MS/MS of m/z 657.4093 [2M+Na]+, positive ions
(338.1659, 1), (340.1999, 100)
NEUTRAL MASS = 317.2103
FORMULA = C18H27N3O2
INSTRUMENT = Bruker timsTOF Pro 2
COLLISION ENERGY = 20/40/60 eV combined
CCS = 276.6
